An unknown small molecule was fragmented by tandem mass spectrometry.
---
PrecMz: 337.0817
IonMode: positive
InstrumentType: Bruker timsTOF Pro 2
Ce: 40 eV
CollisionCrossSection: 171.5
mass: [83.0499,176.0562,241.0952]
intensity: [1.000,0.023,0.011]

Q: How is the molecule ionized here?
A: [M+H]+
Q: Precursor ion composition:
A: C13H16F3N2O3S+
Q: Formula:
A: C13H15F3N2O3S
Q: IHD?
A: 6
Q: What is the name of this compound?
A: N-[2-methanesulfonamido-5-(trifluoromethyl)phenyl]-2-methylcyclopropane-1-carboxamide
Q: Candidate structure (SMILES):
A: CC1CC1C(=O)Nc1cc(C(F)(F)F)ccc1NS(C)(=O)=O
